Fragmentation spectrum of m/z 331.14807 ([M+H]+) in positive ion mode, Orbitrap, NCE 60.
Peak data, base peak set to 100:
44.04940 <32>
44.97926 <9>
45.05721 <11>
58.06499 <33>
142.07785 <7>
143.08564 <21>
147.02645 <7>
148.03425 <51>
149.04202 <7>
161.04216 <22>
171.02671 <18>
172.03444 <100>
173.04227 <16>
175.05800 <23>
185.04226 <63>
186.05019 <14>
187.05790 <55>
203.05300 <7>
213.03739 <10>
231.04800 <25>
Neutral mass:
330.1402
Elemental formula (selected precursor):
C18H23N2O2S+
Assign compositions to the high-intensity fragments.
187.05790 C12H11S+; 185.04226 C12H9S+; 148.03425 C9H8S+; 58.06499 C3H8N+; 44.04940 C2H6N+
Formula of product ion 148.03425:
C9H8S+
Loss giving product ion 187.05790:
C6H12N2O2
Structurally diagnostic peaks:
58.06499 = dimethyliminium
Chemical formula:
C18H22N2O2S
Sum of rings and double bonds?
9
Which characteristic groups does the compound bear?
ester, tertiary amine, nitrile, benzene ring, thiophene
Inferred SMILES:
CCOC(=O)C(C#N)(CCN(C)C)c1csc2ccc(C)cc12
Q: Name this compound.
ethyl 2-cyano-4-(dimethylamino)-2-(5-methyl-1-benzothien-3-yl)butanoate
